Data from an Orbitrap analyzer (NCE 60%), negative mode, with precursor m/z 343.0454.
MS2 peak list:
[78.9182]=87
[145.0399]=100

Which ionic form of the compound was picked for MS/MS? [M-H]-. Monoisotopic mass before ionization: 344.0524. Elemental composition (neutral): C17H17BrN2O. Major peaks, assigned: 78.9182 Br-. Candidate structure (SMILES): C(CC)N1C(=O)c2ccccc2NC1c1ccc(Br)cc1.
